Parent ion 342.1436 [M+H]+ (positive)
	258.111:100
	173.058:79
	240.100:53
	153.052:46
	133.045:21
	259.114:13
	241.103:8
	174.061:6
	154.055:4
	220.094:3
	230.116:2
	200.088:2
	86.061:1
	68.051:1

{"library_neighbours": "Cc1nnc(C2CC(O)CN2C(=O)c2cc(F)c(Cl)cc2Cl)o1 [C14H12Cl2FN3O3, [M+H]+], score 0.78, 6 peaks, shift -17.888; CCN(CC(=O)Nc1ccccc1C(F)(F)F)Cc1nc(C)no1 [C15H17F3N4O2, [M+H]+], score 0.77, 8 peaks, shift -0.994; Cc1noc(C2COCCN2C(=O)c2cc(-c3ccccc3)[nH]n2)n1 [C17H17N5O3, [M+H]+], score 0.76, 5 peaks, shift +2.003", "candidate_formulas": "C10H20F5N3O4 (-3.1 ppm), C16H18F3N3O2 (+3.6 ppm), C14H23N5OS2 (+5.6 ppm), C9H15F4N9O (+8.1 ppm); 54 CHNOPSFCl formulas within 10 ppm", "formula": "C16H18F3N3O2", "fragments": "258.111 C13H15F3NO+; 240.100 C13H13F3N+; 220.094 C13H12F2N+; 173.058 C9H8F3+", "smiles": "Cc1noc(C2CC(O)CN2CCc2cccc(C(F)(F)F)c2)n1", "instrument": "Bruker timsTOF Pro 2", "collision_energy": "40 eV"}
